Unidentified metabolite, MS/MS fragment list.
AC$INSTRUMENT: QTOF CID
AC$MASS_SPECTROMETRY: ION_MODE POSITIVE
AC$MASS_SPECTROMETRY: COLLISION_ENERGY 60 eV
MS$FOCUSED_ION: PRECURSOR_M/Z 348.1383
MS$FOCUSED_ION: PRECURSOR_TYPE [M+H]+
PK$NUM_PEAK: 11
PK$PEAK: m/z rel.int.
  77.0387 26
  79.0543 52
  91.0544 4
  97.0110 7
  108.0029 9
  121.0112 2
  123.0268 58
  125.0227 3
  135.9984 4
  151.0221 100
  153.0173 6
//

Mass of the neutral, [M+H]+ basis: 348.1383 - 1.0073 = 347.1310 Da
formula_candidates=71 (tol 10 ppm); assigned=C17H21N3O3S; error=+1.9 ppm; rdbe=9
Major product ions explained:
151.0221 C8H7OS+, loss of C9H15N3O2
123.0268 C7H7S+, loss of C10H15N3O3
108.0029 C6H4S+, loss of C11H18N3O3
79.0543 C6H7+, loss of C11H15N3O3S
77.0387 C6H5+, loss of C11H17N3O3S; phenyl
Fragment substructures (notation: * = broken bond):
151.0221 *C(=O)c1ccc(SC)cc1
123.0268 *c1ccc(SC)cc1
108.0029 *Sc1ccc(*)cc1
79.0543 *c1ccc(*)cc1
Record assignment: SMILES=CSc1ccc(C(=O)N2CCOCC2c2noc(C(C)C)n2)cc1; formula=C17H21N3O3S
